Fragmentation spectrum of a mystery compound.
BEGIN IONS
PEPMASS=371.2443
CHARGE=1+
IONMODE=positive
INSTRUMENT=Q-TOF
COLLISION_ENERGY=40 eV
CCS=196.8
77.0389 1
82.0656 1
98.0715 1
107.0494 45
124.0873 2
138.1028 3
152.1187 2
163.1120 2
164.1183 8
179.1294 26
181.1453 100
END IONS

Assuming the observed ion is [M+H]+, M is 371.2443 - 1.0073 = 370.2370 Da.
Of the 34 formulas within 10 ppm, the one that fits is C21H30N4O2 (+0.4 ppm, RDBE 9).
Fragments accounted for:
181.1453 C9H17N4+, loss of C12H14O2
179.1294 C9H15N4+, loss of C12H16O2
164.1183 C9H14N3+, loss of C12H17NO2
138.1028 C7H12N3+, loss of C14H19NO2
107.0494 C7H7O+, loss of C14H24N4O; hydroxybenzyl
Proposed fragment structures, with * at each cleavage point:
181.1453 *N1CCC(c2n[nH]c(CC)n2)CC1
179.1294 *N1CCC(c2n[nH]c(CC)n2)CC1
164.1183 *CCC(CC*)c1n[nH]c(CC)n1
Answer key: 1-[4-(5-ethyl-1H-1,2,4-triazol-3-yl)piperidin-1-yl]-2-[4-(2-methylpropoxy)phenyl]ethan-1-one (C21H30N4O2); SMILES CCc1nc(C2CCN(C(=O)Cc3ccc(OCC(C)C)cc3)CC2)n[nH]1
